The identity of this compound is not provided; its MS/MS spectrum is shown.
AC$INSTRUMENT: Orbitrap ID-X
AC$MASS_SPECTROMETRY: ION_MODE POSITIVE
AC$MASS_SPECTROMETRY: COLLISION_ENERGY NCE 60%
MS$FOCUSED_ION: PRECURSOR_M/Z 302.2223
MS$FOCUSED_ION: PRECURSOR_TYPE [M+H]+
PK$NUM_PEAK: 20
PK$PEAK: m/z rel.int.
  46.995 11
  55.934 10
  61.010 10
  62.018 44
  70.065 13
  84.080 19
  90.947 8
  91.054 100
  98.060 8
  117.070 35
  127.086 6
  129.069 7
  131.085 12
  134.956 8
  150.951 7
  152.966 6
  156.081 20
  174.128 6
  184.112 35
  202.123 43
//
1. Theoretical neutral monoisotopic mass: 301.2154
2. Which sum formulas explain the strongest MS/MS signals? 202.123 C13H16NO+, 117.070 C9H9+, 91.054 C7H7+
3. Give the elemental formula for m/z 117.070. C9H9+
4. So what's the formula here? C18H27N3O
5. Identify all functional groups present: tertiary amine, urea, benzene ring, piperazine
6. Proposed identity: (4-methylpiperazin-1-yl)(3-phenylazepan-1-yl)methanone
7. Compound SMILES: CN1CCN(C(=O)N2CCCCC(c3ccccc3)C2)CC1
